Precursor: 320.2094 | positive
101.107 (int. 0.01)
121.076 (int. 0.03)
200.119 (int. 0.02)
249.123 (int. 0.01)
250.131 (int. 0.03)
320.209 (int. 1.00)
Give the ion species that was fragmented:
[M+H]+
Possible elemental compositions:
C13H26FN5O3 (+0.5 ppm), C14H30N3O3P (-1.1 ppm), C15H30ClN3O2 (-1.7 ppm), C16H25N5O2 (+4.1 ppm)
Molecular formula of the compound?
C16H25N5O2
SMILES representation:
C1CCN(c2nc3c(c(=O)[nH]c(=O)n3C)n2CCCCC)CC1
Which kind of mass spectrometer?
Orbitrap ID-X
CE:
NCE 20%
